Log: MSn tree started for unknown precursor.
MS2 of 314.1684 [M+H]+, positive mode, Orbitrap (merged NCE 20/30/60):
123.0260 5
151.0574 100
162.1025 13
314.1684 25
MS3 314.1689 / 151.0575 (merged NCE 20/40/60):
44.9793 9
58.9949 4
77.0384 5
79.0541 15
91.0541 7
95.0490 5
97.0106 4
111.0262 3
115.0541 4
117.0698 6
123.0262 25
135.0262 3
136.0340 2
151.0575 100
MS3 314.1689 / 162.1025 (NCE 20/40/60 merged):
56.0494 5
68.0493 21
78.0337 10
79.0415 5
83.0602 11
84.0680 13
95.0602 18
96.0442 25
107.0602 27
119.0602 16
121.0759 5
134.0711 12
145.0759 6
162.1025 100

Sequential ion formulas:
C18H24N3S+, minus C9H13N3 gives C9H11S+
C18H24N3S+, minus C9H12S gives C9H12N3+
- Which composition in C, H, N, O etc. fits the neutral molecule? C18H23N3S
- Name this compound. 1-(PYRIDIN-2-YL)-4-[(4,5,6,7-TETRAHYDRO-1-BENZOTHIOPHEN-3-YL)METHYL]PIPERAZINE
- 2D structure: c1cccc(N2CCN(Cc3csc4c3CCCC4)CC2)n1
